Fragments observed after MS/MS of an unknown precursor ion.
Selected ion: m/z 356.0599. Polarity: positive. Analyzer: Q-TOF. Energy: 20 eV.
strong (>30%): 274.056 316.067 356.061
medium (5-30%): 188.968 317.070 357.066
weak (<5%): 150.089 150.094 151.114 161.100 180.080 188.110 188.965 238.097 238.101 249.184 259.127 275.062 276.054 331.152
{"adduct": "[M+Na]+", "neutral_mass": "333.0705", "precursor_ion": "C13H19NNaO5S2+", "formula": "C13H19NO5S2", "groups": "carboxylic acid, amide, sulfone, thiophene", "smiles": "CC(C)CN(CCC(=O)O)C(=O)c1ccc(S(C)(=O)=O)s1", "name": "3-[1-(5-methanesulfonylthiophen-2-yl)-N-(2-methylpropyl)formamido]propanoic acid"}
